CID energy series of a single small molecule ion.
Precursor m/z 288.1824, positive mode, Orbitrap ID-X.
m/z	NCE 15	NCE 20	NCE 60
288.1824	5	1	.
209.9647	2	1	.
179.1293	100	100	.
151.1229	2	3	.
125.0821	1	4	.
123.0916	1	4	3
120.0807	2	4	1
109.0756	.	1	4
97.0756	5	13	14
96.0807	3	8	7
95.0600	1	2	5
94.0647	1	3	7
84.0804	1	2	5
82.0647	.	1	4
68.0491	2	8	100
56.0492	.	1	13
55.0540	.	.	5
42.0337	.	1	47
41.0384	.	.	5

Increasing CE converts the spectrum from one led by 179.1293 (C9H15N4+) to one led by 68.0491 (C4H6N+).
Adduct: [M+H]+
Fragments: 179.1293 C9H15N4+, 68.0491 C4H6N+, 56.0492 C3H6N+, 42.0337 C2H4N+
Formula: C15H21N5O
Smiles: Cc1cccnc1OC1CCN(Cc2cn(C)nn2)CC1
